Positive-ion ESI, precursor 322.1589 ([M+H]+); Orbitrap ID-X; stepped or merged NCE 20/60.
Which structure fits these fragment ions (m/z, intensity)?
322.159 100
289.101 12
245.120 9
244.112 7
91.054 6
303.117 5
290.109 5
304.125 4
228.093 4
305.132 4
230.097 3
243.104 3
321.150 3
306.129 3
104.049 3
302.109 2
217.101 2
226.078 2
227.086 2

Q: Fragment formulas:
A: 304.125 C24H16+; 245.120 C18H15N+; 244.112 C18H14N+
Q: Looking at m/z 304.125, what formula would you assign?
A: C24H16+
Q: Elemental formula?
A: C24H19N
Q: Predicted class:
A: Benzenoids > Benzene and substituted derivatives
Q: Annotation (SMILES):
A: Nc1c(-c2ccccc2)cc(-c2ccccc2)cc1-c1ccccc1
Q: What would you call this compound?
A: 2,4,6-Triphenylaniline
